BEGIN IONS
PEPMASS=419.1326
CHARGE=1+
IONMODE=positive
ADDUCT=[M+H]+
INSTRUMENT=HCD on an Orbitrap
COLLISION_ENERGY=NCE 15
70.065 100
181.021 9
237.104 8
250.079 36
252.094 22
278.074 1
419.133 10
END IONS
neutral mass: 418.1253
precursor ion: C20H18F3N4O3+
formula: C20H17F3N4O3
groups: methoxy; urea; benzene ring; pyrrolidine; aryl fluoride
smiles: C1CC(c2nc(-c3ccc(F)cc3F)no2)N(C(=O)Nc2ccc(OC)c(F)c2)C1
